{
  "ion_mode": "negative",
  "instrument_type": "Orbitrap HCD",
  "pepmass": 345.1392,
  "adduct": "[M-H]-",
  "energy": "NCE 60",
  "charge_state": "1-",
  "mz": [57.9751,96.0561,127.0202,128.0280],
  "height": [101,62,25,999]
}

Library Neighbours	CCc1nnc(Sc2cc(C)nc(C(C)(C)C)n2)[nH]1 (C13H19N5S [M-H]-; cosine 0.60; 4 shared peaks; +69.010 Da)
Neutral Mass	346.1463
Candidate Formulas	C17H22N4O2S (+0.4 ppm), C12H25F2N2O5P (-1.3 ppm), C9H26N6O4S2 (+2.3 ppm); 36 CHNOPSFCl formulas within 5 ppm
Formula	C17H22N4O2S
Smiles	CCc1nc2sc(C(c3ccco3)N3CCCC(C)C3)c(O)n2n1
